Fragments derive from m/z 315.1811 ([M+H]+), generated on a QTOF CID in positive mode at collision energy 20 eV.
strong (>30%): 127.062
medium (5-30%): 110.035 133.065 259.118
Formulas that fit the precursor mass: C9H26N6O4S (+0.6 ppm), C17H22N4O2 (-1.4 ppm), C8H24FN8O2P (-1.8 ppm), C10H22N10S (-3.6 ppm), C11H27ClN4O4 (+5.5 ppm); 28 CHNOPSFCl formulas within 10 ppm
Write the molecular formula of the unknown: C17H22N4O2
Can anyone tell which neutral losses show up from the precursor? C4H8 (butene) to 259.118
functional_groups: alcohol; urea; benzene ring; pyrazole
Deduced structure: CC(C)(C)n1nccc1NC(=O)NC1c2ccccc2CC1O
